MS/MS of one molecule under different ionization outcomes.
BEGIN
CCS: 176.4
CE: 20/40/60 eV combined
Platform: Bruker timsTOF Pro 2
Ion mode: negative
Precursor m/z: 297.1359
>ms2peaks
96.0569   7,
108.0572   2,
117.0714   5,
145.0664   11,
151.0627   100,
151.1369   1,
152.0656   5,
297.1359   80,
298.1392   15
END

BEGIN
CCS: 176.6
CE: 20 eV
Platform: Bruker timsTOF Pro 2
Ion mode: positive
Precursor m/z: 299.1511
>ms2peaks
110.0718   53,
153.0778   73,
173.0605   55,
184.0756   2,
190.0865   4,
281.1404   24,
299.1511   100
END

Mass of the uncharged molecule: 298.1432 from 297.1359 as [M-H]-, 298.1438 from 299.1511 as [M+H]+.
Give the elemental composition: C16H18N4O2. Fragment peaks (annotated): from the [M+H]+ precursor, 281.1404 C16H17N4O+; 190.0865 C11H12NO2+; 173.0605 C11H9O2+; 153.0778 C6H9N4O+; 110.0718 C5H8N3+. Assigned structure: c1(C)nc(CCNC(=O)c2oc3c(C)cccc3c2C)n[nH]1.
